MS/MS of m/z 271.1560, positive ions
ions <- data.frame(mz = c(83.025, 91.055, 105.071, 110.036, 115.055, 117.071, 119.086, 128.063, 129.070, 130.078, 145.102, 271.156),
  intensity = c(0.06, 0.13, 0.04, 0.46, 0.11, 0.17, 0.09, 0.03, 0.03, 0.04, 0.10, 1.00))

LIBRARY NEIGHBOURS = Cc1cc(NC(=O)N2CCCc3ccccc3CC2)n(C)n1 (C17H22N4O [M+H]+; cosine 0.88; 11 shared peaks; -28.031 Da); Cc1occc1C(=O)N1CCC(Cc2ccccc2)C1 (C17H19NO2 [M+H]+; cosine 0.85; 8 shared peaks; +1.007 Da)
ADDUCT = [M+H]+
NEUTRAL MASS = 270.1481
FORMULA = C15H18N4O
DIAGNOSTIC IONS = 91.055 = benzyl/tropylium
SMILES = Cn1cnc(C(=O)N2CCCc3ccccc3CC2)n1
NAME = 3-(1-methyl-1H-1,2,4-triazole-3-carbonyl)-1,2,3,4,5,6-hexahydro-3-benzazocine
INSTRUMENT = Bruker timsTOF Pro 2
COLLISION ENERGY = 20/40/60 eV combined
CCS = 157.4
